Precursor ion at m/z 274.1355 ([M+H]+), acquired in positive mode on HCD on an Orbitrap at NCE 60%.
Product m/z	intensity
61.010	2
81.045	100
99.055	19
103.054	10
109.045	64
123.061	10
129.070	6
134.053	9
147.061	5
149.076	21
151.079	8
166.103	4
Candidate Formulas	C7H18ClF2N7 (+0.7 ppm), C15H16FN3O (+1.8 ppm), C7H20FN5O3S (+4.2 ppm); 7 CHNOPSFCl formulas within 5 ppm
Formula	C15H16FN3O
Diagnostic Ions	109.045 = fluorobenzyl
Smiles	CC1(c2ccc(F)cc2)CC1NC(=O)Cc1ccn[nH]1
